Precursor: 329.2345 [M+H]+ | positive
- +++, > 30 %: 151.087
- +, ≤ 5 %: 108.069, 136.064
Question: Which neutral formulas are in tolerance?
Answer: C19H28N4O (+2.8 ppm), C9H29FN10S (-2.8 ppm), C9H26F2N10O (+4.0 ppm); 13 CHNOPSFCl formulas within 10 ppm
Question: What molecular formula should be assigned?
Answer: C19H28N4O
Question: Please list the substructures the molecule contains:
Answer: amide, tertiary amine, benzene ring, pyrazole
Question: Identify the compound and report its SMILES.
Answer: CC(C)c1cc(C(=O)NC(C)C(c2ccccc2)N(C)C)nn1C
Question: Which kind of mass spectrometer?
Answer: Bruker timsTOF Pro 2
Question: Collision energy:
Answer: 40 eV
Question: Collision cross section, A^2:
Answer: 187.1
